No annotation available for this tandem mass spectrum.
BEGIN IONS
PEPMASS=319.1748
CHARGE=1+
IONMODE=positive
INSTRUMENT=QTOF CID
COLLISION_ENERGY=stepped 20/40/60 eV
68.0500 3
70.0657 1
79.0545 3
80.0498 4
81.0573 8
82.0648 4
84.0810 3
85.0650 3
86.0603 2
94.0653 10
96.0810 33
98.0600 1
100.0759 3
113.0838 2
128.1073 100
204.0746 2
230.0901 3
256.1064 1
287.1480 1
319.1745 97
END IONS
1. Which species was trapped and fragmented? [M+H]+
2. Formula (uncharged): C14H21F3N4O
3. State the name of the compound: N-{[(2S,4S)-4-methoxy-1-methylpyrrolidin-2-yl]methyl}-N,4-dimethyl-6-(trifluoromethyl)pyrimidin-2-amine
4. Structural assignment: COC1CC(CN(C)c2nc(C)cc(C(F)(F)F)n2)N(C)C1
